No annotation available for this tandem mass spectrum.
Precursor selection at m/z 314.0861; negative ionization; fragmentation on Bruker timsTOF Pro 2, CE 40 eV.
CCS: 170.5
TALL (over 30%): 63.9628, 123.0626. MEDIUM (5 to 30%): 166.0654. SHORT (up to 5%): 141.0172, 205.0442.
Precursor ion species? [M-H]-. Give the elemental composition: C14H18FNO4S. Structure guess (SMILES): O=C(CS(=O)(=O)Cc1ccc(F)cc1)NCC1CCCO1.
